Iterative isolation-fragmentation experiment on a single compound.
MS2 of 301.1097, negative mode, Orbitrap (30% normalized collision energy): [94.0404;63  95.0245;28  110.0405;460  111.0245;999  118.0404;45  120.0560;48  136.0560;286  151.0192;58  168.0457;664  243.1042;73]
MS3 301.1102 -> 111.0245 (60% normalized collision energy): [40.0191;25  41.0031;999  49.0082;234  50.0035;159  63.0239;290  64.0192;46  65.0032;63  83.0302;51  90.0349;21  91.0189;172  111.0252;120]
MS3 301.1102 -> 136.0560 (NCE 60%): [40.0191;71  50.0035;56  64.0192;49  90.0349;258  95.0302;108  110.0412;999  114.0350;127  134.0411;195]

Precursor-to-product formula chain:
C15H14FN4O2- -(C7H7N3O2)-> C8H7FN-
Question: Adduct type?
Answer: [M-H]-
Question: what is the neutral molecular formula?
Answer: C15H15FN4O2
Question: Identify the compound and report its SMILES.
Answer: O=C(COc1ccc(F)cc1)NC1CN(c2cnccn2)C1
